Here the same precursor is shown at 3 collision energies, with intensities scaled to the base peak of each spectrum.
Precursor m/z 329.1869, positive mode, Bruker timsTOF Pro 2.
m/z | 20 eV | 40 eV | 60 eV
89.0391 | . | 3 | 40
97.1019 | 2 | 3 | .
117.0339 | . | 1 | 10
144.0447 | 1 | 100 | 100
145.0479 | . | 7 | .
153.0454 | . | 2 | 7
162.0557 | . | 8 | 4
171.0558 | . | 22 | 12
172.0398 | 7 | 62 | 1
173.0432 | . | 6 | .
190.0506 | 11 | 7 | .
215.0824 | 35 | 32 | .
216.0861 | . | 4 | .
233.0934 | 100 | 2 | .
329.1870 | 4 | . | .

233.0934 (C12H13N2O3+) rules the low-energy spectrum, and 144.0447 (C9H6NO+) rules the high-energy one.
Which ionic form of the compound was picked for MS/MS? [M+H]+. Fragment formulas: 233.0934 C12H13N2O3+, 215.0824 C12H11N2O2+, 172.0398 C10H6NO2+, 171.0558 C10H7N2O+, 144.0447 C9H6NO+. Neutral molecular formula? C19H24N2O3. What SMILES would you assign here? CC1CCCCC1OCCNC(=O)c1cc2ccccc2c(=O)[nH]1.
